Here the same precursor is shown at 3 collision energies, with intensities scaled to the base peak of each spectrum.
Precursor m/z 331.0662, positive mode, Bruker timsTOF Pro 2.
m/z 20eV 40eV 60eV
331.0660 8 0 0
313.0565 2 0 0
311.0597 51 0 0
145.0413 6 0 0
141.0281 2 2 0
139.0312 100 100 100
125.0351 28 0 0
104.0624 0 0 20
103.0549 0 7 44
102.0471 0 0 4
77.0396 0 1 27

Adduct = [M+H]+
Fragments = 311.0597 C14H13ClFN2O3+, 125.0351 C5H5N2O2+, 104.0624 C8H8+
Formula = C14H13ClF2N2O3
Smiles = Cc1cccc(CC(=O)Nc2c(OC(F)F)noc2C)c1Cl
